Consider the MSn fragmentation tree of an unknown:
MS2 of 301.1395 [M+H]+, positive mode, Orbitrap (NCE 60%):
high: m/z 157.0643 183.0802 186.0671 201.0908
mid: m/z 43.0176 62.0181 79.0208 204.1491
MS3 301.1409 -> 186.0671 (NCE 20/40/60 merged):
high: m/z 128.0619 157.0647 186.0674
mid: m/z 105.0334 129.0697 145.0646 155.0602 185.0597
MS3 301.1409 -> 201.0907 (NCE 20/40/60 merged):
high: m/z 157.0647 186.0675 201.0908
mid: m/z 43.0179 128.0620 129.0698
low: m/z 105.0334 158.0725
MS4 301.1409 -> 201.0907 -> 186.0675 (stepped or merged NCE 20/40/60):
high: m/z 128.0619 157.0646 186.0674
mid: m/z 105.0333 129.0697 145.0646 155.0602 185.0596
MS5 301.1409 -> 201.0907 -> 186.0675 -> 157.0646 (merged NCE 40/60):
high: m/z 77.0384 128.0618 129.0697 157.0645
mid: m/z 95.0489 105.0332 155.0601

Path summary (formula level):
C14H17N6O2+ -(CH4N6)-> C13H13O2+ -(CH3)-> C12H10O2+ -(CHO)-> C11H9O+
Suggest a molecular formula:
C14H16N6O2
Structure, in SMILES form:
CC(O)c1ccc(-c2ccc(CNn3nnnc3N)o2)cc1
